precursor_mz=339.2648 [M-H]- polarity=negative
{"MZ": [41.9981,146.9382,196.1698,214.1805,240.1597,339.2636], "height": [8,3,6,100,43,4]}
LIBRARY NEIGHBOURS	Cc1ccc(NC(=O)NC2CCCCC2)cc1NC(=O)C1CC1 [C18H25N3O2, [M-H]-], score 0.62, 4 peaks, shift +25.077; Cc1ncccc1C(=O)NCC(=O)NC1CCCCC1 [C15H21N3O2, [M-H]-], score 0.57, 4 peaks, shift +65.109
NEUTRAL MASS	340.2726
FORMULA	C19H36N2O3
GROUPS	carboxylic acid; urea; long alkyl chain
NAME	CUDA
SMILES	O=C(O)CCCCCCCCCCCNC(=O)NC1CCCCC1
INSTRUMENT	Orbitrap ID-X
COLLISION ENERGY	NCE 30
